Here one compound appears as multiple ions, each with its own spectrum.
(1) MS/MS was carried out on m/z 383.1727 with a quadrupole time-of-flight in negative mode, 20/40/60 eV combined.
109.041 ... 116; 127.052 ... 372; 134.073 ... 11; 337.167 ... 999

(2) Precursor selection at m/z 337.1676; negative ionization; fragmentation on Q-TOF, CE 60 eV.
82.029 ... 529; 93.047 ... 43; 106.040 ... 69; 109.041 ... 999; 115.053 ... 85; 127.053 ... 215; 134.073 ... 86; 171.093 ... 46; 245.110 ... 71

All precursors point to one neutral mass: 338.1745 from 383.1727 as [M+HCOO]-, 338.1749 from 337.1676 as [M-H]-.
FORMULA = C19H22N4O2
FRAGMENTS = from the [M+HCOO]- precursor, 337.167 C19H21N4O2-; 127.052 C5H7N2O2-; 109.041 C5H5N2O-
SMILES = O=C1CCC(C(=O)NC2CCCc3c2cnn3Cc2ccccc2)N1
